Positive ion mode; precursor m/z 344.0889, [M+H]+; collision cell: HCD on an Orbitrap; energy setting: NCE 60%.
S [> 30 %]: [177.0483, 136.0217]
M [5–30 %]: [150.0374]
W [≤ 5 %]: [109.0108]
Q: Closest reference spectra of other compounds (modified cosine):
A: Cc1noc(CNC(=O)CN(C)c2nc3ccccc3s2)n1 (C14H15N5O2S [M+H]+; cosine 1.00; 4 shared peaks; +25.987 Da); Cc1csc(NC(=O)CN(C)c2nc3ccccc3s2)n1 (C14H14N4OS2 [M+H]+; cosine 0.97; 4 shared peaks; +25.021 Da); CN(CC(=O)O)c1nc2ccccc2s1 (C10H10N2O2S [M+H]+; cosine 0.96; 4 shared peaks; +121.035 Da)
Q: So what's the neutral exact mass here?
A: 343.0813
Q: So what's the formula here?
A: C17H17N3OS2
Q: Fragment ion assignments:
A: 177.0483 C9H9N2S+, 150.0374 C8H8NS+, 136.0217 C7H6NS+, 109.0108 C6H5S+
Q: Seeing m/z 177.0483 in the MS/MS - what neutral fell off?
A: C8H9NOS
Q: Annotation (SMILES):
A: c1ccc2sc(N(C)CC(=O)Nc3ccccc3SC)nc2c1
